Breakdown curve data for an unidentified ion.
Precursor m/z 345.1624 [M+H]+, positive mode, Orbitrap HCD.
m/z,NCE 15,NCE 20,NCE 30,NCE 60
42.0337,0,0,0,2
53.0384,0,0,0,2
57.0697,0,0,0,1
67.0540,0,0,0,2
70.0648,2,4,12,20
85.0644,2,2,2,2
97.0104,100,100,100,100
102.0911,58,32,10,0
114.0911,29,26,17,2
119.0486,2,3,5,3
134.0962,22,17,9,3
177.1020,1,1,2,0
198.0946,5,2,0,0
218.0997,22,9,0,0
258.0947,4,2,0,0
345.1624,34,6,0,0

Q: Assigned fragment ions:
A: 114.0911 C6H12NO+; 102.0911 C5H12NO+; 97.0104 C5H5S+; 70.0648 C4H8N+
Q: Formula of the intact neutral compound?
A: C19H24N2O2S
Q: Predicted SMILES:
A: Cc1ccc(NC(=O)N(Cc2cccs2)C2CCOCC2)cc1C
